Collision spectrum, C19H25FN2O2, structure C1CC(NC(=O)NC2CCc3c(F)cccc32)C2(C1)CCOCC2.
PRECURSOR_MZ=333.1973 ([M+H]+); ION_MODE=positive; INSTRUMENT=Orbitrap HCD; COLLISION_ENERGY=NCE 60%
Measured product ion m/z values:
#m/e;relative abundance (%);assignment
67.0538;19;C5H7+
79.0538;15;C6H7+
93.0695;26;C7H9+
95.0851;100;C7H11+
109.1008;6;C8H13+
115.0538;12;C9H7+
121.1007;7;C9H13+
135.0600;76;C9H8F+
